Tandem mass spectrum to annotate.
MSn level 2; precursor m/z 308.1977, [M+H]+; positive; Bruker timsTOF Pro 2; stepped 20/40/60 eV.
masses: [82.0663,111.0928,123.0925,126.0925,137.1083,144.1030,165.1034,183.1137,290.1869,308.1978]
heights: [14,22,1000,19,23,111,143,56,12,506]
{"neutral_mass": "307.1896", "precursor_ion": "C16H26N3O3+", "fragments": "165.1034 C9H13N2O+, 144.1030 C7H14NO2+, 123.0925 C7H11N2+", "formula": "C16H25N3O3", "rdbe": "6", "groups": "carboxylic acid; amide; pyrazole", "name": "3-[N-cyclopropyl-3-(1,3,5-trimethyl-1H-pyrazol-4-yl)propanamido]-2-methylpropanoic acid", "smiles": "Cc1nn(C)c(C)c1CCC(=O)N(CC(C)C(=O)O)C1CC1"}
